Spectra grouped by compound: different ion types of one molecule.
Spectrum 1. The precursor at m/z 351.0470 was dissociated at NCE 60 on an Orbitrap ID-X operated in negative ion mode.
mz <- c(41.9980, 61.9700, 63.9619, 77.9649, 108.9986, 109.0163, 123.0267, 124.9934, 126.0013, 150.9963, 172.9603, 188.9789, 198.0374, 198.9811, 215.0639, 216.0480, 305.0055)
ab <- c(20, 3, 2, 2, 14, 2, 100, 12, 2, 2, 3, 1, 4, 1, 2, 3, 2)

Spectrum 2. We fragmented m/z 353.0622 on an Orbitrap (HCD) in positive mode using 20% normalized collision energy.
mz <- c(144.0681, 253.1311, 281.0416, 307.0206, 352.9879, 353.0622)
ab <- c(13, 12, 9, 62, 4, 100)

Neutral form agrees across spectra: 352.0543 from 351.0470 as [M-H]-; 352.0549 from 353.0622 as [M+H]+.
{"formula": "C15H16N2O4S2", "fragments": "from the [M-H]- precursor, 198.0374 C12H8NS-, 124.9934 C5H3NOS-, 123.0267 C7H7S-, 108.9986 C5H3NS-, 41.9980 CNO-", "smiles": "CCOC(=O)NS(=O)(=O)c1cnccc1Sc1cccc(C)c1"}
